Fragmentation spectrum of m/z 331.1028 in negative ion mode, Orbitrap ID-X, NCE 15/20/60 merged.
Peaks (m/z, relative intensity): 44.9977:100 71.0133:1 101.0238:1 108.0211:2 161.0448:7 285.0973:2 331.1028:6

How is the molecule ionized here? [M+HCOO]-
Give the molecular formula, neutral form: C13H18O7
Present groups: alcohol, methoxy, glycoside, benzene ring
Compound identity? Methylarbutin
Write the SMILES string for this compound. C1(CO)OC(Oc2ccc(OC)cc2)C(O)C(O)C1O
